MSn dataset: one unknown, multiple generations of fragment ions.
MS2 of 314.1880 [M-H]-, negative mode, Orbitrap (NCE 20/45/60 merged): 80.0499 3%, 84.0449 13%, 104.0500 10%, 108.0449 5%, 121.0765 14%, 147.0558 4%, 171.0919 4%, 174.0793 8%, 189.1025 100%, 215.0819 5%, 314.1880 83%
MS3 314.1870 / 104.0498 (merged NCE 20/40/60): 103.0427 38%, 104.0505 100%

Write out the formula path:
C18H24N3O2-, minus C11H18N2O2 gives C7H6N-
1. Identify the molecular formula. C18H25N3O2
2. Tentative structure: O=C(Nc1ccc(C)c(NC(=O)C2CC2)c1)NC1CCCCC1
3. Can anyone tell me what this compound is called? N-(5-{[(cyclohexylamino)carbonyl]amino}-2-methylphenyl)cyclopropanecarboxamide
